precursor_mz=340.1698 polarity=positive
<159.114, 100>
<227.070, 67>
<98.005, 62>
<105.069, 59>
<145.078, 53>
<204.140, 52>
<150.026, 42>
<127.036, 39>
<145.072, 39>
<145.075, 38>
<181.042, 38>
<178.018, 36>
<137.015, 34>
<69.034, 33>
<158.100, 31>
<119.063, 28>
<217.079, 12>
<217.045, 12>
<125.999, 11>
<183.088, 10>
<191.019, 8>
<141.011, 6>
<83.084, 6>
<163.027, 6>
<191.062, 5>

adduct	[M+H]+
candidate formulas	C14H30NO4PS (-2.3 ppm), C16H25N3O3S (+2.5 ppm), C21H25NOS (-9.3 ppm), C15H24F3NO4 (-9.5 ppm); 41 CHNOPSFCl formulas within 10 ppm
formula	C16H25N3O3S
precursor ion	C16H26N3O3S+
smiles	C1CC(C2CCN(c3ncccc3S(=O)(=O)NC(C)C)C2)CO1
instrument	Bruker timsTOF Pro 2
collision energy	40 eV
ccs	178.3
